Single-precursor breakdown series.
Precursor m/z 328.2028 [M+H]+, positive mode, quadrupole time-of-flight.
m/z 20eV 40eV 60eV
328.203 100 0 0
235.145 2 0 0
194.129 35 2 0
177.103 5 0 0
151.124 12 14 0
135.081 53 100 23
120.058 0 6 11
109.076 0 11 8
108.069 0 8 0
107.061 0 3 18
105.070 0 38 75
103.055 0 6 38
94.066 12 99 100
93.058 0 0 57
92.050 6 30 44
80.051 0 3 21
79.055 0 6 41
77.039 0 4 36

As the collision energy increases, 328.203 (C19H26N3O2+) gives way to 94.066 (C6H8N+) as the dominant ion.
Q: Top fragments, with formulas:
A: 194.129 C10H16N3O+, 151.124 C9H15N2+, 135.081 C9H11O+, 120.058 C6H6N3+, 109.076 C6H9N2+, 107.061 C6H7N2+, 105.070 C8H9+, 103.055 C8H7+
Q: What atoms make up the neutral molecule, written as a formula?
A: C19H25N3O2
Q: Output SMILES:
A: COc1ccccc1C(C)NC(=O)N(Cc1cccnc1)C(C)C
Q: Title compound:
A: 3-[1-(2-methoxyphenyl)ethyl]-1-(propan-2-yl)-1-[(pyridin-3-yl)methyl]urea
